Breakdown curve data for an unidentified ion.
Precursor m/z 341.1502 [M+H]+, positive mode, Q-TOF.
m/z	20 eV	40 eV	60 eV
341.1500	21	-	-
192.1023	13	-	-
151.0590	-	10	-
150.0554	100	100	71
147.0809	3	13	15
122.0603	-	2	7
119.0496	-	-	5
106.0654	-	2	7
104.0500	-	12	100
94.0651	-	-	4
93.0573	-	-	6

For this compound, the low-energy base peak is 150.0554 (C8H8NO2+) and the high-energy base peak is 104.0500 (C7H6N+).
{"fragments": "192.1023 C11H14NO2+; 150.0554 C8H8NO2+; 147.0809 C10H11O+; 104.0500 C7H6N+", "formula": "C19H20N2O4", "smiles": "O=C(Cc1ccc2c(c1)CCCO2)NC(Cc1ccncc1)C(=O)O", "name": "2-[2-(3,4-dihydro-2H-1-benzopyran-6-yl)acetamido]-3-(pyridin-4-yl)propanoic acid"}
